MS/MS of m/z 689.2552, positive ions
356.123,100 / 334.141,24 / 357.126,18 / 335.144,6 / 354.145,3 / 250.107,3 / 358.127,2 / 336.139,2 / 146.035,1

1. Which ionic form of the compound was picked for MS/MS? [2M+Na]+
2. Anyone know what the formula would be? C16H19N3O5
3. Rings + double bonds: 9
4. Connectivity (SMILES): COc1ccccc1OCC(=O)N1CCOCC1c1nc(C)no1
5. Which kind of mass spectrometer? Bruker timsTOF Pro 2
6. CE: 20/40/60 eV combined
7. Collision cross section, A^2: 247.3
